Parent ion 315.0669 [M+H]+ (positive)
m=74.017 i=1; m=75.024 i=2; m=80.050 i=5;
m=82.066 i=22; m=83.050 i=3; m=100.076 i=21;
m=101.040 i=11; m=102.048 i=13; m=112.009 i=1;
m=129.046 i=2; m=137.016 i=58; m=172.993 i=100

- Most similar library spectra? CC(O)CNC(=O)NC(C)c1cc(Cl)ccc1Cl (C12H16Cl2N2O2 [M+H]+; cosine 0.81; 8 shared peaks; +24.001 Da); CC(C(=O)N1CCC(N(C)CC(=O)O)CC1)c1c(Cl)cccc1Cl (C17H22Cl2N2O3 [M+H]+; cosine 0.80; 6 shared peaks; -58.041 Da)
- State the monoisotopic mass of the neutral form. 314.0589
- Formula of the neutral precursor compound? C14H16Cl2N2O2
- What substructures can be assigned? alcohol; urea; benzene ring; aryl chloride; alkyne
- Annotated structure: C#CCC(CO)NC(=O)NC(C)c1cc(Cl)ccc1Cl
- MS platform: Bruker timsTOF Pro 2
- CE: 40 eV
- CCS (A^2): 167.0
